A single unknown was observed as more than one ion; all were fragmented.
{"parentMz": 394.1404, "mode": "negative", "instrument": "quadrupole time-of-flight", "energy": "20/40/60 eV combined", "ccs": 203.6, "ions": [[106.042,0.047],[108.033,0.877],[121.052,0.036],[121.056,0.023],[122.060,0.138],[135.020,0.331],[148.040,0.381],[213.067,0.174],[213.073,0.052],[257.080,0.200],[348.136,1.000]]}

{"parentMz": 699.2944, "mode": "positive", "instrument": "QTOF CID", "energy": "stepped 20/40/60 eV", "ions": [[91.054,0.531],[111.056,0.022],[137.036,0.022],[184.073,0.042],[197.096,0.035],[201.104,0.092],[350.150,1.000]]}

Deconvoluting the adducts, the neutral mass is 349.1422 from 394.1404 as [M+HCOO]-, 349.1436 from 699.2944 as [2M+H]+.
FORMULA	C20H19N3O3
FRAGMENTS	from the [2M+H]+ precursor, 350.150 C20H20N3O3+; 201.104 C12H13N2O+; 91.054 C7H7+
SMILES	O=C(NCc1cccc(O)c1)Nc1ccc(OCc2ccccc2)nc1
